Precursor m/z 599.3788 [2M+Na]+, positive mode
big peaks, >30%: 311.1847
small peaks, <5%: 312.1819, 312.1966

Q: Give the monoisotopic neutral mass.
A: 288.1950
Q: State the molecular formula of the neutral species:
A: C16H24N4O
Q: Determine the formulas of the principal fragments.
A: 311.1847 C16H24N4NaO+
Q: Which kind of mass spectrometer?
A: Bruker timsTOF Pro 2
Q: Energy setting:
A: 40 eV
Q: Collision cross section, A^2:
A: 250.4
